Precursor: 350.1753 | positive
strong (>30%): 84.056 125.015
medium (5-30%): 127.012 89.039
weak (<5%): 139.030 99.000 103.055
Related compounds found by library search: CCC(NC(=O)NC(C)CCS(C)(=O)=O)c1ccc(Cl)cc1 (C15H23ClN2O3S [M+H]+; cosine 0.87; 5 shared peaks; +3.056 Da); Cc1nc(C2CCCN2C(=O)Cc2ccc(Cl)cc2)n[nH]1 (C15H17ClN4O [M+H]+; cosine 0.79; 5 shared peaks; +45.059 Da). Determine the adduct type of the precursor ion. [M+H]+. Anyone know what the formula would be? C17H24ClN5O. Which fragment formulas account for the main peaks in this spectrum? 139.030 C8H8Cl+, 125.015 C7H6Cl+, 89.039 C7H5+, 84.056 C3H6N3+. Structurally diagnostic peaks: 125.015 = chlorobenzyl. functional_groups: urea, benzene ring, aryl chloride. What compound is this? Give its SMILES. CC(C)CC(NC(=O)N(C)Cc1ncnn1C)c1ccc(Cl)cc1. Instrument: Bruker timsTOF Pro 2. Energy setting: 60 eV. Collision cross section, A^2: 187.8.
